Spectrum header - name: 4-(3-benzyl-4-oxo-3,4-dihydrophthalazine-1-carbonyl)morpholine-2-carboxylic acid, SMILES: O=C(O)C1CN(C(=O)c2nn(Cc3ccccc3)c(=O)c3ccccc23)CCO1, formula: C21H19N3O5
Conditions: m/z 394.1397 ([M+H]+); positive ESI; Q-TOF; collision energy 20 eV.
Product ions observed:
263.0824 100
394.1403 78
348.1351 9
281.0926 9
91.0549 5
316.0936 3
86.0609 3
130.0295 2
